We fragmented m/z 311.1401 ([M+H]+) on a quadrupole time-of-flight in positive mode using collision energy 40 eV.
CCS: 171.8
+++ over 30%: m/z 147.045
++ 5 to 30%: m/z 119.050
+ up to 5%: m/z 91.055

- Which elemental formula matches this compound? C18H18N2O3
- Which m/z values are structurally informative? 91.055 = benzyl/tropylium
- Give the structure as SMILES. NC(=O)CCN(C(=O)c1ccc2c(c1)CCO2)c1ccccc1
- Identify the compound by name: 3-[1-(2,3-dihydro-1-benzofuran-5-yl)-N-phenylformamido]propanamide
